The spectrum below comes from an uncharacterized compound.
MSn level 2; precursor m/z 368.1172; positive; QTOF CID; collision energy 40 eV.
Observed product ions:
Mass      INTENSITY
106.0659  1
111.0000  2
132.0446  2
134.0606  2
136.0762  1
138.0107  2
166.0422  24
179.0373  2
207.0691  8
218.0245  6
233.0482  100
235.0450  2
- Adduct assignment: [M+H]+
- Monoisotopic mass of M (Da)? 367.1088
- formula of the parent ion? C20H19ClN3O2+
- Product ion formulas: 233.0482 C12H10ClN2O+; 207.0691 C11H12ClN2+
- Peak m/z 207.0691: C11H12ClN2+
- Name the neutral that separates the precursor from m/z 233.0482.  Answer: C8H9NO
- What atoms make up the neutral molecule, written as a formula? C20H18ClN3O2
- How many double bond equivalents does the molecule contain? 13
- Anyone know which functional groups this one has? amide; benzene ring; pyrazole; aryl chloride
- Deduced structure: c12ccc(NC(=O)c3cnn(-c4cccc(Cl)c4)c3CC)cc1COC2
